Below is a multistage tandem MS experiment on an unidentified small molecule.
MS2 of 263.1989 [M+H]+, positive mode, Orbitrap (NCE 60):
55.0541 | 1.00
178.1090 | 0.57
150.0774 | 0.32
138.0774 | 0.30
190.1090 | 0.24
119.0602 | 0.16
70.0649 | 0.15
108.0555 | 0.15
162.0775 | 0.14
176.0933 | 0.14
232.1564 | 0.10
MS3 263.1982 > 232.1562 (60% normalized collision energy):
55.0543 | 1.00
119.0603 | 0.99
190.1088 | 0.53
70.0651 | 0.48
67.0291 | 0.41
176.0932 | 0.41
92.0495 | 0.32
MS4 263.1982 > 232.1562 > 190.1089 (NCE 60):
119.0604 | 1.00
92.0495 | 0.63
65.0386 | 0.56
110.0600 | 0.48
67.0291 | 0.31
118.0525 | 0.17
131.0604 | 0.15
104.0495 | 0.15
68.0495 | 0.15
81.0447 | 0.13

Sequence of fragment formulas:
C13H23N6+ -(CH5N)-> C12H18N5+ -(C3H6)-> C9H12N5+
Give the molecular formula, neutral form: C13H22N6. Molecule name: Adriforant. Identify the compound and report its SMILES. CNC1CCN(c2cc(NCC3CC3)nc(N)n2)C1.
